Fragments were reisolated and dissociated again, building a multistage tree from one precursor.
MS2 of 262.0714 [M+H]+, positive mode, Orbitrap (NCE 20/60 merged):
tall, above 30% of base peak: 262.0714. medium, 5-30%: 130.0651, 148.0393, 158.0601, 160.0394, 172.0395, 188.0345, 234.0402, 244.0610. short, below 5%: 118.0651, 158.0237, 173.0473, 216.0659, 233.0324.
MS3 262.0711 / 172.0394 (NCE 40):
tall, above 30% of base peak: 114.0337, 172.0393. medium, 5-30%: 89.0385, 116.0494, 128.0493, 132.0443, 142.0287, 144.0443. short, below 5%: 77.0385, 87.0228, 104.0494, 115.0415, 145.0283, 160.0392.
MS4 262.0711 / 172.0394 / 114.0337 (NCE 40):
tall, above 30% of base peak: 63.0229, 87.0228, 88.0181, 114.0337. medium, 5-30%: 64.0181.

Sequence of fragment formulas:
C13H12NO5+, minus C3H6O3 gives C10H6NO2+, minus C2H2O2 gives C8H4N+
Question: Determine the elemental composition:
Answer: C13H11NO5
Question: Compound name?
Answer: oxolinic acid
Question: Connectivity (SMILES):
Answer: CCn1cc(C(=O)O)c(=O)c2cc3c(cc21)OCO3
